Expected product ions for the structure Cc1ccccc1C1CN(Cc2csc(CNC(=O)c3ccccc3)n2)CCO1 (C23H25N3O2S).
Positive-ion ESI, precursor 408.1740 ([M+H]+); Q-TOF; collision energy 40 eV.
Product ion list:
**BIG PEAKS** 105.0342 [C7H5O+]	231.0597 [C12H11N2OS+]
**MID-SIZE PEAKS** 77.0391 [C6H5+]	134.0612 [C8H8NO+]	146.0976 [C10H12N+]	177.1161 [C11H15NO+]
**SMALL PEAKS** 98.0063 [C4H4NS+]	203.0649 [C11H11N2S+]	214.1234	226.0692 [C14H12NS+]	274.1016 [C14H16N3OS+]	287.1212 [C16H19N2OS+]
CCS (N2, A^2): 195.3
